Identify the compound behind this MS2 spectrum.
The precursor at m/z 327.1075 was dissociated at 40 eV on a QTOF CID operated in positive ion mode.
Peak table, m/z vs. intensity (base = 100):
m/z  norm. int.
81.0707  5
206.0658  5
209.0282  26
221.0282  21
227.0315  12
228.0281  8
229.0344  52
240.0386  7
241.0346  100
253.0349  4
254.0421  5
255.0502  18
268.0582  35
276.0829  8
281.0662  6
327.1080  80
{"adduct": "[M+H]+", "neutral_mass": "326.0997", "precursor_ion": "C16H18ClF2N2O+", "fragments": "255.0502 C12H10ClF2N2+, 241.0346 C11H8ClF2N2+, 229.0344 C10H8ClF2N2+, 221.0282 C11H7ClFN2+, 209.0282 C10H7ClFN2+", "formula": "C16H17ClF2N2O", "rdbe": "8", "groups": "alcohol, aniline nitrogen, benzene ring, pyridine, pyrrolidine, aryl chloride", "smiles": "C1(CO)C(C)CCN1c1cc(C(F)F)nc2ccc(Cl)cc12"}
